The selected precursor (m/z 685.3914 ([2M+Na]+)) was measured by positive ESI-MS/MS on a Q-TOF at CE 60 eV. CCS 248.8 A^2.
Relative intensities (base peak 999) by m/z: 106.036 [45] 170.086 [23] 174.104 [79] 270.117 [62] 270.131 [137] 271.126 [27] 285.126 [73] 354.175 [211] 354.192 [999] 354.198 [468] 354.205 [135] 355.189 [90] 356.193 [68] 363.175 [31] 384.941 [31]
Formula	C17H25N5O2
Groups	amide, piperidine, pyrazole
Smiles	CCCc1noc(CCCC(=O)N2CCCC(c3ccn[nH]3)C2)n1
